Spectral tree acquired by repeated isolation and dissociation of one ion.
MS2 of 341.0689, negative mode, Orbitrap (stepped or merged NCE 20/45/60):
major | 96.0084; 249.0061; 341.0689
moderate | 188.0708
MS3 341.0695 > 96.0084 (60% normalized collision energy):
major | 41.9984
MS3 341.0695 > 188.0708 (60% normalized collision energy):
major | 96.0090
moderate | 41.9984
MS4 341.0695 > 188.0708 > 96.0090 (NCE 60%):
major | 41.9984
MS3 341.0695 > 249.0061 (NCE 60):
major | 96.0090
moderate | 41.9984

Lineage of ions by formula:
C18H14ClN2O3- -(C14H12ClNO)-> C4H2NO2-
C18H14ClN2O3- -(C7H4ClNO)-> C11H10NO2- -(C7H8)-> C4H2NO2-
C18H14ClN2O3- -(C7H8)-> C11H6ClN2O3-
Q: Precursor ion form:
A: [M-H]-
Q: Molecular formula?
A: C18H15ClN2O3
Q: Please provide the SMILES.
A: O=C(NN1C(=O)C2C3C=CC(C4CC34)C2C1=O)c1ccc(Cl)cc1
